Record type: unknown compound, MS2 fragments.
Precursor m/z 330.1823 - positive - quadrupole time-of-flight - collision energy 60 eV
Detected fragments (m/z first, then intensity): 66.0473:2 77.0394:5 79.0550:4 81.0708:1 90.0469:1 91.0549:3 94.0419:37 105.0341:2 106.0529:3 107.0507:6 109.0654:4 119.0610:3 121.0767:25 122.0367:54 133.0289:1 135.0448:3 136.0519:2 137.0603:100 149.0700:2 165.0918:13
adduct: [M+H]+
formula: C18H23N3O3
smiles: CCOc1cc(CNC(=O)C2CCn3ccnc3C2)ccc1OC
